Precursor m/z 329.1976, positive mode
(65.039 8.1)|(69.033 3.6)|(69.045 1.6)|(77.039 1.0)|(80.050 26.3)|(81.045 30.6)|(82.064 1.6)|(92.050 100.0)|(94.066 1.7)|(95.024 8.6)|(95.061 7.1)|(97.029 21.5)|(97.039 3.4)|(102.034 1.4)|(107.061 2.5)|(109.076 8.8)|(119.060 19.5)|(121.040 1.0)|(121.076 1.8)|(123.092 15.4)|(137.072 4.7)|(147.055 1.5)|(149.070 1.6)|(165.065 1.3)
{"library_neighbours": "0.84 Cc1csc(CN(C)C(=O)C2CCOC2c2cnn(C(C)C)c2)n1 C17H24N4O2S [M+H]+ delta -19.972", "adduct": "[M+H]+", "candidate_formulas": "C18H24N4O2 (+1.2 ppm), C17H28O6 (+5.3 ppm), C11H29N4O5P (+8.4 ppm), C14H20N10 (+9.4 ppm); 31 CHNOPSFCl formulas within 10 ppm", "formula": "C18H24N4O2", "fragments": "119.060 C7H7N2+; 97.029 C5H5O2+; 92.050 C6H6N+; 81.045 C4H5N2+; 80.050 C5H6N+", "smiles": "C(C)(C)n1cc(C2OCCC2C(=O)N(C)Cc2ccccn2)cn1", "instrument": "Bruker timsTOF Pro 2", "collision_energy": "60 eV", "ccs": "172.2"}
